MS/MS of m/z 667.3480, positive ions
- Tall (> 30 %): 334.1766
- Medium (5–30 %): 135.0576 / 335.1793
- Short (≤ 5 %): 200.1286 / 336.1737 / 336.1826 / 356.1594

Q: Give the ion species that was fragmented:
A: [2M+H]+
Q: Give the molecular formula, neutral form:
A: C17H23N3O4
Q: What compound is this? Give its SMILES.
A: C1CC1c1cc(C(=O)N2CCC(C3CCC(C(=O)O)O3)CC2)n[nH]1
Q: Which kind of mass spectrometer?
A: Bruker timsTOF Pro 2
Q: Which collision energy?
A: stepped 20/40/60 eV
Q: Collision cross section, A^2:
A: 247.5
